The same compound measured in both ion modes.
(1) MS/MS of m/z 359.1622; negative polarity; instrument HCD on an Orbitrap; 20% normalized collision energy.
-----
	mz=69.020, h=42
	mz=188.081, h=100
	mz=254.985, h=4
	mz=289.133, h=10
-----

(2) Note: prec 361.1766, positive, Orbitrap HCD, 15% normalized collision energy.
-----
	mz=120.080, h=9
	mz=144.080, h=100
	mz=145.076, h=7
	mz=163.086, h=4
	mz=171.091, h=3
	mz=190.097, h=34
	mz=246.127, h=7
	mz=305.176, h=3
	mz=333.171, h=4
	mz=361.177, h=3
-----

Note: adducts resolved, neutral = 360.1695 from 359.1622 as [M-H]-; 360.1693 from 361.1766 as [M+H]+.
formula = C20H20N6O
fragments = from the [M+H]+ precursor, 171.091 C11H11N2+; 144.080 C10H10N+; 120.080 C8H10N+
smiles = c12ccccc1c(CCNC(=O)C(Cn1cnnn1)c1ccccc1)c[nH]2
